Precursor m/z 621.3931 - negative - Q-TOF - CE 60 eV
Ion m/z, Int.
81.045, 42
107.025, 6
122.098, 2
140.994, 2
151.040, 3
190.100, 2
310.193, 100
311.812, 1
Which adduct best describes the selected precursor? [2M-H]-
Q: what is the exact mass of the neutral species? 311.1998
Molecular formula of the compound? C19H25N3O
Top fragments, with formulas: 310.193 C19H24N3O-; 107.025 C5H3N2O-; 81.045 C4H5N2-
Annotation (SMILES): C1(CC(NC(=O)Cc2ccn[nH]2)c2ccccc2)CCCCC1
